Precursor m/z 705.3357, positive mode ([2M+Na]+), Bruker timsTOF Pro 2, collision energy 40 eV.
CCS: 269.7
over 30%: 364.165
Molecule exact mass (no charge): 341.1739. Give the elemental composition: C19H23N3O3.
